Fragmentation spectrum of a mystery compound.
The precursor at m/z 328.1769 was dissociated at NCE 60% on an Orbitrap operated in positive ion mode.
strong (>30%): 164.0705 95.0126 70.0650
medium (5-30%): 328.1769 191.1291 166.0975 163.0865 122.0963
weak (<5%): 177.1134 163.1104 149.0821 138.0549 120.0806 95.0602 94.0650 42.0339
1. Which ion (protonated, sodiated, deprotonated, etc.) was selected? [M+H]+
2. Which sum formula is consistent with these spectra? C17H21N5O2
3. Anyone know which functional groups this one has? amide, piperazine, pyrrolidine, furan
4. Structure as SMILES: O=C(c1ccco1)N1CCN(c2cnnc(N3CCCC3)c2)CC1
